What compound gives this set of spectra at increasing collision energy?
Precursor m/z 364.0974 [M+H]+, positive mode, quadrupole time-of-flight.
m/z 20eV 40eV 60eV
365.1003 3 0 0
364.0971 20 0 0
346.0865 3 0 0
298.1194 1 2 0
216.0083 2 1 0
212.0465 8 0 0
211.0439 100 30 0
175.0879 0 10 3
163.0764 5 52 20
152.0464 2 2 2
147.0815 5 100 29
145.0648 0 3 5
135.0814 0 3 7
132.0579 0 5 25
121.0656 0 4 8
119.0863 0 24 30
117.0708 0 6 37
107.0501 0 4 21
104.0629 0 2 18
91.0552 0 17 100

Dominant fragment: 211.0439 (C10H11O3S+) at low energy, 91.0552 (C7H7+) at high energy.
Which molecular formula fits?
C16H17N3O5S
Best-matching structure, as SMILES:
CC1(C)Cc2cc(S(=O)(=O)NCc3ncc(C(=O)O)cn3)ccc2O1
